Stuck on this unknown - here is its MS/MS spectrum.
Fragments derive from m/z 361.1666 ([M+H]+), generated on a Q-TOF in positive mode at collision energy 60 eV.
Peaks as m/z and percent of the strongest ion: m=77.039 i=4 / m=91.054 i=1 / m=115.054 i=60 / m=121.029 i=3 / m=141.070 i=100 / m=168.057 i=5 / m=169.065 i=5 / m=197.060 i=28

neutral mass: 360.1586
precursor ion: C21H21N4O2+
fragments: 197.060 C13H9O2+; 169.065 C12H9O+; 141.070 C11H9+; 121.029 C7H5O2+; 77.039 C6H5+
diagnostic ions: 77.039 = phenyl
formula: C21H20N4O2
rdbe: 14
groups: amide; benzene ring; piperazine; pyrimidine
smiles: O=C(c1ccc(Oc2ccccc2)cc1)N1CCN(c2ncccn2)CC1
